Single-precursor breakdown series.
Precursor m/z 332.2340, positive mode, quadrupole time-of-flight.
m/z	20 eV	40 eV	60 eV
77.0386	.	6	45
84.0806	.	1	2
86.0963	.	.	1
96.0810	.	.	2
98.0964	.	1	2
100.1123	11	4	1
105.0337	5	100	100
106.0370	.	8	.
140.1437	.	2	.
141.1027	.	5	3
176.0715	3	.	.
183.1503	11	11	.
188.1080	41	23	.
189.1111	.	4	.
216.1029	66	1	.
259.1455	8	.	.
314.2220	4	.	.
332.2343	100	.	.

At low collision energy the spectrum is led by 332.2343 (C19H30N3O2+); at high energy, 105.0337 (C7H5O+) takes over.
Adduct: [M+H]+
Formula: C19H29N3O2
Smiles: c1(C(=O)N2CCCCC2C(=O)NCCN(CC)CC)ccccc1
